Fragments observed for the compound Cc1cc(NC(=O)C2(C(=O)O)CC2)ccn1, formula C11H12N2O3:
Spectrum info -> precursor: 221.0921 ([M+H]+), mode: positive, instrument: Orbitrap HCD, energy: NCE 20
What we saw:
221.092 100
135.055 52
203.081 20
110.060 6
109.076 5
177.102 2
